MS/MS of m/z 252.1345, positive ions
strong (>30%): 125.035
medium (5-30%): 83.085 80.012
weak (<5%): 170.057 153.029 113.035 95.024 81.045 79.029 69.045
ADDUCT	[M+H]+
NEUTRAL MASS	251.1270
FORMULA	C12H17N3O3
FRAGMENTS	125.035 C5H5N2O2+, 113.035 C4H5N2O2+, 83.085 C6H11+, 80.012 C4H2NO+
GROUPS	carboxylic acid; amide; pyrazole
SMILES	O=C(Cn1cc(C(=O)O)cn1)NC1CCCCC1
INSTRUMENT	Bruker timsTOF Pro 2
COLLISION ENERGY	40 eV
CCS	163.8
